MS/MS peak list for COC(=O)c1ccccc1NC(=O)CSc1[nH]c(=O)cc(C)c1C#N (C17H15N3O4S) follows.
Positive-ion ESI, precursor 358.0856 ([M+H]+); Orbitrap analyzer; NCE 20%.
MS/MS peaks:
strong (>30%): 120.0444 152.0706 207.0222
medium (5-30%): 179.0275
